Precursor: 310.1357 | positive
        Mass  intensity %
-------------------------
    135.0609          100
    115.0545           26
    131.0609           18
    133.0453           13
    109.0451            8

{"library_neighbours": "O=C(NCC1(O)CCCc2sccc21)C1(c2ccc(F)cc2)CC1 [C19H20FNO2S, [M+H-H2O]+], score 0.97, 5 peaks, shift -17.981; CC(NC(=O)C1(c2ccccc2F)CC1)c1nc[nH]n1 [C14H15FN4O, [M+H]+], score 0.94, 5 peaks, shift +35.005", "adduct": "[M+H]+", "neutral_mass": "309.1277", "formula": "C18H16FN3O", "fragments": "135.0609 C9H8F+, 133.0453 C9H6F+, 131.0609 C8H7N2+, 115.0545 C9H7+, 109.0451 C7H6F+", "diagnostic_ions": "109.0451 = fluorobenzyl", "smiles": "O=C(NCc1nc2ccccc2[nH]1)C1(c2ccc(F)cc2)CC1", "name": "N-[(1H-1,3-benzodiazol-2-yl)methyl]-1-(4-fluorophenyl)cyclopropane-1-carboxamide", "instrument": "Bruker timsTOF Pro 2", "collision_energy": "40 eV", "ccs": "177.2"}
